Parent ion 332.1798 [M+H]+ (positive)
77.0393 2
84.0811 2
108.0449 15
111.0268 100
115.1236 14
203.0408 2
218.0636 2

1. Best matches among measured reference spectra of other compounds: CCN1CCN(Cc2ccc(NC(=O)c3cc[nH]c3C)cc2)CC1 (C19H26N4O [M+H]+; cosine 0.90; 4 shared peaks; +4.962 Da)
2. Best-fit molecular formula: C18H25N3OS
3. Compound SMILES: C1C(CN(C)C(=O)c2c[nH]cc2C)CCN1Cc1ccc(C)s1
4. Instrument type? Bruker timsTOF Pro 2
5. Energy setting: 40 eV
6. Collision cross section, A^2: 178.7
